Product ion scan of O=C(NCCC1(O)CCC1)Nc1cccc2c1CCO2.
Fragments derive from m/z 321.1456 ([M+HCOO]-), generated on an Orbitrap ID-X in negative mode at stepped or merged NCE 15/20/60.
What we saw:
41.9981|16 CNO-; 44.9977|58; 58.0293|2 C2H4NO-; 134.0607|30 C8H8NO-; 140.0712|100 C7H10NO2-; 275.1397|62 C15H19N2O3-; 321.1453|3
